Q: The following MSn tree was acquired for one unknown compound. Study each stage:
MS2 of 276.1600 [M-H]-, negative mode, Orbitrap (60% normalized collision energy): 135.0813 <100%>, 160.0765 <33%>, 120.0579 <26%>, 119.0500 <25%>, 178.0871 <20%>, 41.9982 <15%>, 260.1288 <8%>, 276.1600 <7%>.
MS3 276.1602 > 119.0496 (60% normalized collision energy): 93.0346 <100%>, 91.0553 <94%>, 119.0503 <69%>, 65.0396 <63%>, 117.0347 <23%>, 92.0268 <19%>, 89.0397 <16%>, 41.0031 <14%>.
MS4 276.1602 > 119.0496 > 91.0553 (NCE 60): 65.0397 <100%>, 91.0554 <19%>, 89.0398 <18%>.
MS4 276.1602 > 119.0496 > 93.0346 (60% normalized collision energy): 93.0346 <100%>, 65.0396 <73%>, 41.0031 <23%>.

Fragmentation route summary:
C16H22NO3- -(C8H15NO2)-> C8H7O- -(CO)-> C7H7-
C16H22NO3- -(C8H15NO2)-> C8H7O- -(C2H2)-> C6H5O-
- Which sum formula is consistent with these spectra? C16H23NO3
- Candidate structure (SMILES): C1CCCC(NC(=O)c2ccc(C(C)C)cc2O)C1O
